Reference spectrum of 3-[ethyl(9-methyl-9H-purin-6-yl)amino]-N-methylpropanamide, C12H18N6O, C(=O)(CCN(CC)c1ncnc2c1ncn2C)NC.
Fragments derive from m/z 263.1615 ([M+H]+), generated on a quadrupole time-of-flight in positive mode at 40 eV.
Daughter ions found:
86.060 155
108.056 30
133.051 138
135.067 63
149.070 25
149.082 85
150.078 237
162.078 999
178.109 222
190.109 569
Collision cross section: 156.9
